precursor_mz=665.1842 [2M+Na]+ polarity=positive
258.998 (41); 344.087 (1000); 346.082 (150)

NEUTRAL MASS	321.0970
FORMULA	C15H19N3OS2
FRAGMENTS	344.087 C15H19N3NaOS2+; 258.998 C12H7N2OS2+
SMILES	Cc1sc2ncnc(SCC(=O)N3CCCCC3)c2c1C
INSTRUMENT	Bruker timsTOF Pro 2
COLLISION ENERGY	60 eV
CCS	242.0
